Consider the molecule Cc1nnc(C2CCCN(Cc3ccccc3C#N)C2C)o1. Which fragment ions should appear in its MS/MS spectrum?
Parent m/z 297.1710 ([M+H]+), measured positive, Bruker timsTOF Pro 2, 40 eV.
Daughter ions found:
peak 89.040 I=0.07 "C7H5+"
peak 96.082 I=0.03 "C6H10N+"
peak 97.077 I=0.03 "C5H9N2+"
peak 116.050 I=1.00 "C8H6N+"
peak 124.089 I=0.08 "C6H10N3+"
peak 137.072 I=0.02 "C7H9N2O+"
peak 139.087 I=0.64 "C7H11N2O+"
peak 145.077 I=0.03 "C9H9N2+"
peak 165.103 I=0.10 "C9H13N2O+"
peak 173.108 I=0.16 "C11H13N2+"
peak 224.119 I=0.02 "C14H14N3+"
peak 240.114 I=0.02 "C14H14N3O+"
CCS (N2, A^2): 170.2
